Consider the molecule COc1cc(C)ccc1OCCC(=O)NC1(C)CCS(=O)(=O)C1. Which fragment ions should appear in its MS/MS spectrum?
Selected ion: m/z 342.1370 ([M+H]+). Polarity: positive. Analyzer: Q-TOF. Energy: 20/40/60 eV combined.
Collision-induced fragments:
#1 '193.087': 100 (C11H13O3+)
#2 '136.052': 76 (C8H8O2+)
#3 '150.059': 28 (C5H12NO2S+)
#4 '151.076': 20 (C9H11O2+)
#5 '135.045': 15 (C8H7O2+)
#6 '133.032': 11 (C5H9O2S+)
#7 '342.138': 9 (C16H24NO5S+)
#8 '192.103': 6 (C11H14NO2+)
#9 '91.055': 6 (C7H7+)
#10 '123.081': 5 (C8H11O+)
